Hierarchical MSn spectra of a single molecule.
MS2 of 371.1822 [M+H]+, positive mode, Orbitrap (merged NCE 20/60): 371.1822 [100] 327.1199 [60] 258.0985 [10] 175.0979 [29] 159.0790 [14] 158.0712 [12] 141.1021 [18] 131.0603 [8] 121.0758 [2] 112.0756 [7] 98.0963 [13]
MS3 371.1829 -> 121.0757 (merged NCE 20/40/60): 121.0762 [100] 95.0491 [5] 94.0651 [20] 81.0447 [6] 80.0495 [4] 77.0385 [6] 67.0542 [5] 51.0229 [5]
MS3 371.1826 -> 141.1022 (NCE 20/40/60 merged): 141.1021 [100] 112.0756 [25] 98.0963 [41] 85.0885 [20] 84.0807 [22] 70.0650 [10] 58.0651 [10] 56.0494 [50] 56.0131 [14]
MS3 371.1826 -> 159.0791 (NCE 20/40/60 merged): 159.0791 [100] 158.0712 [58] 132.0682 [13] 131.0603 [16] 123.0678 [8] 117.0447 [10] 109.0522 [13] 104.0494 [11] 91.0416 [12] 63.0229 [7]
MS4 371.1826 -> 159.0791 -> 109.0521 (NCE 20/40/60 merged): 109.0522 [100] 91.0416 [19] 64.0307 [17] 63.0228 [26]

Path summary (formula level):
C18H23N6O3+ -(C11H14N4O3)-> C7H9N2+
C18H23N6O3+ -(C11H10N4O2)-> C7H13N2O+
C18H23N6O3+ -(C9H14N3O3)-> C9H9N3+
Question: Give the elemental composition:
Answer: C18H22N6O3
Question: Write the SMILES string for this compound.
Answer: N1(CC(=O)NCc2ccnc(-n3ccnc3)c2)C(=O)NC(CC)(CC)C1=O
